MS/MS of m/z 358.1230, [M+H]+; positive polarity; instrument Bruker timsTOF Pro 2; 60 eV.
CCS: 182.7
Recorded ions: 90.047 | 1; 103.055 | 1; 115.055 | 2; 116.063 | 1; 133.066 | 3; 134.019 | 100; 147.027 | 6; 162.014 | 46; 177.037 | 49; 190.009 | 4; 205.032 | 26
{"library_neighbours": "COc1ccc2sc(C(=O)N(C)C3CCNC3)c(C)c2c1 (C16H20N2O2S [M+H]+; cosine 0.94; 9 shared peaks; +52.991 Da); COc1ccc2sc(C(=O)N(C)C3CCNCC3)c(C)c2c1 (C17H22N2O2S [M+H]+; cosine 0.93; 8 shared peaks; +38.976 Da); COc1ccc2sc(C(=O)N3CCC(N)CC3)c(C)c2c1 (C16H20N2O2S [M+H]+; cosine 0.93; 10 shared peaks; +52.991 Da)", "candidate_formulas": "C13H14F3N7O2 (-1.1 ppm), C18H19N3O3S (+2.8 ppm), C23H19NOS (-8.4 ppm), C10H17F6N3O4 (+9.5 ppm); 86 CHNOPSFCl formulas within 10 ppm", "formula": "C18H19N3O3S", "fragments": "205.032 C11H9O2S+, 177.037 C10H9OS+, 134.019 C8H6S+", "rdbe": "11", "smiles": "O(C)c1ccc2sc(C(=O)N3CCCCC3c3ncon3)c(C)c2c1"}
